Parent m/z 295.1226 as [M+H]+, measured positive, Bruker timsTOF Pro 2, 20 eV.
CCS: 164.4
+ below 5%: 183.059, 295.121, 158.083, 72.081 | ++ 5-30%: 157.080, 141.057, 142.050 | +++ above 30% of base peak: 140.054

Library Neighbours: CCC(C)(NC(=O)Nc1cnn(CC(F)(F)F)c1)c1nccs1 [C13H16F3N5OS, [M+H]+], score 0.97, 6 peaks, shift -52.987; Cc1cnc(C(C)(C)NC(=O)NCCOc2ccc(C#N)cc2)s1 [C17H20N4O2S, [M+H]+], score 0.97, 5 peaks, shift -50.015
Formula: C13H18N4O2S
Smiles: CCC(C)(NC(=O)Nc1c(C)noc1C)c1nccs1
